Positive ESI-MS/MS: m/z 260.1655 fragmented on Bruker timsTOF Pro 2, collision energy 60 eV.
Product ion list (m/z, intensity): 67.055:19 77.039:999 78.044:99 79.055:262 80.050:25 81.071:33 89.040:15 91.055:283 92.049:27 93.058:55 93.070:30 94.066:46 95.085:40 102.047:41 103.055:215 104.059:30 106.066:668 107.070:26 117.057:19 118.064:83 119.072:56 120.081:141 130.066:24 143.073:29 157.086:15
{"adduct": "[M+H-H2O]+", "formula": "C16H23NO3", "smiles": "O=C(CC1(O)CCCCC1)Nc1ccc(CCO)cc1"}
